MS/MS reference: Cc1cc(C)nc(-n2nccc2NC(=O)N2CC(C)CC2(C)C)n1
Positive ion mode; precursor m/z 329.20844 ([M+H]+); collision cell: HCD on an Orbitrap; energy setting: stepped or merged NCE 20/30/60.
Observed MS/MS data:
MAJOR, over 30%: 55.05423 [C4H7+] 97.10109 [C7H13+] 98.09636 [C6H12N+] 114.12763 [C7H16N+] 140.10691 [C8H14NO+] 190.10879 [C9H12N5+] 216.08826 [C10H10N5O+]
MODERATE, 5 to 30%: 329.20862 [C17H25N6O+]
